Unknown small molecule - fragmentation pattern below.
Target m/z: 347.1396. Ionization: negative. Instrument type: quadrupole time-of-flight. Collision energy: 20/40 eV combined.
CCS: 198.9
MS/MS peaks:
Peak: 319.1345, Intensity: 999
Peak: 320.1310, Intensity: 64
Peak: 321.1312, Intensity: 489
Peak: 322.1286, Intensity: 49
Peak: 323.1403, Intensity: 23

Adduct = [M-H]-
Fragments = 320.1310 C15H19ClN5O-
Formula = C16H21ClN6O
Rdbe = 9
Smiles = O=C(Cn1cnnn1)NCC1CCN(Cc2ccccc2Cl)CC1
Name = N-({1-[(2-chlorophenyl)methyl]piperidin-4-yl}methyl)-2-(1H-1,2,3,4-tetrazol-1-yl)acetamide
